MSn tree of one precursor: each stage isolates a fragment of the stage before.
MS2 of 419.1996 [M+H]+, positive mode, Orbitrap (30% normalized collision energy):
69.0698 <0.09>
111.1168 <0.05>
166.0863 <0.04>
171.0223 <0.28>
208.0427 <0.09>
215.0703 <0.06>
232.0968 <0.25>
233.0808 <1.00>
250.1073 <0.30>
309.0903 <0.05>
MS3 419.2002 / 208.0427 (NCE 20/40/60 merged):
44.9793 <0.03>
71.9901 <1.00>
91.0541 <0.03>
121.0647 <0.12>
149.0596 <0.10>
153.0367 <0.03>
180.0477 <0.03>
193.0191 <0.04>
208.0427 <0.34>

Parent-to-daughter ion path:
C22H31N2O4S+, minus C12H21NO2 gives C10H10NO2S+
Q: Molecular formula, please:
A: C22H30N2O4S
Q: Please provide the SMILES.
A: C1CC(C)C(C)CC1OC(=O)C1=C(C)NC(=S)NC1c1cc(OC)ccc1OC
